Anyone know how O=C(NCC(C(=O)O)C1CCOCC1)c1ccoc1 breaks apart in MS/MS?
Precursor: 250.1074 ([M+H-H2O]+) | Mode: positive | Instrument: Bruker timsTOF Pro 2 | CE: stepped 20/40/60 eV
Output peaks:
strong (>30%): 95.014 95.050 139.076
medium (5-30%): 67.055 77.039 91.055 93.071 95.086 97.066
weak (<5%): 65.039 79.055 81.071 83.050 111.081 112.040 124.040 250.108
Collision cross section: 158.3
